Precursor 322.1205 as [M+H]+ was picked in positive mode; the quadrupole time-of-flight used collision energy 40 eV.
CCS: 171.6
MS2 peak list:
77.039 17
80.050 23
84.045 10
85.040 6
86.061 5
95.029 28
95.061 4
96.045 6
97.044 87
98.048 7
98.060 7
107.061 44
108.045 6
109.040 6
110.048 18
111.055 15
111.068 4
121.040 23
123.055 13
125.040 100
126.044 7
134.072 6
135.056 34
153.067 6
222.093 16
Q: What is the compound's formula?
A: C15H16FN3O4
Q: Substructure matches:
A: amide; benzene ring; pyrazole; aryl fluoride
Q: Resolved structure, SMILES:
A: O=C(COc1ccccc1F)NC1COCC1Oc1cn[nH]c1
